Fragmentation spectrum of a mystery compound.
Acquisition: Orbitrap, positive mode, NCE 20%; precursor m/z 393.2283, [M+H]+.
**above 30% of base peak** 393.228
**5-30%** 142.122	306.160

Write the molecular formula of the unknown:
C23H28N4O2
Name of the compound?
2-(4-METHOXYPHENYL)-N-[1-(MORPHOLIN-4-YL)BUTAN-2-YL]QUINAZOLIN-4-AMINE
Connectivity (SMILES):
CCC(CN1CCOCC1)Nc1nc(-c2ccc(OC)cc2)nc2ccccc12
